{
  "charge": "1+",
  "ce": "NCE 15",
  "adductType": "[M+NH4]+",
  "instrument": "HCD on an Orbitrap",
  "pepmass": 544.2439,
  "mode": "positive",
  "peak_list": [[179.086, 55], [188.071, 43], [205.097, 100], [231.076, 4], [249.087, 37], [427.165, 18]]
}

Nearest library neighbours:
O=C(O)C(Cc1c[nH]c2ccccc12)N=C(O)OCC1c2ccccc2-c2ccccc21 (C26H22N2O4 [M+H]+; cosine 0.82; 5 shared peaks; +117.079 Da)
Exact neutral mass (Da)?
526.2104
What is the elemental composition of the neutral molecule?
C31H30N2O6
Formula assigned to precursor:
C31H34N3O6+
Q: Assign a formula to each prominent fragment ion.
205.097 C11H13N2O2+; 188.071 C11H10NO2+; 179.086 C14H11+
Compute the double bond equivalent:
18
To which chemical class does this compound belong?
Benzenoids > Fluorenes
Anyone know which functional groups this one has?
carboxylic acid; carbamate; benzene ring; indole
Please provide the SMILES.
CC(C)(C)OC(=O)n1cc(CC(NC(=O)OCC2c3ccccc3-c3ccccc32)C(=O)O)c2ccccc21
Substance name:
Fmoc-D-Trp(Boc)-OH
